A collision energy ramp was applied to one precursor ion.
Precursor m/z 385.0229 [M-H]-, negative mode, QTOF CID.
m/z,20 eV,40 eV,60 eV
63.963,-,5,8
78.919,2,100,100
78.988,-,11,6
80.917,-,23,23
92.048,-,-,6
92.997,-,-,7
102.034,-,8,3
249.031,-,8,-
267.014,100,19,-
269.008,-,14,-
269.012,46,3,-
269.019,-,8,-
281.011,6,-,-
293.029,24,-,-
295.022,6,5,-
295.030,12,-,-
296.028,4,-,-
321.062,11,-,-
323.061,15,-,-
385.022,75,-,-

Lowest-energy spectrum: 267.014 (C11H12BrN2O-) on top. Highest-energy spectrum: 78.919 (Br-) on top.
Formula:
C15H19BrN2O3S
Tentative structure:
O=C(CN1CCS(=O)(=O)CC1)NC1(c2ccc(Br)cc2)CC1
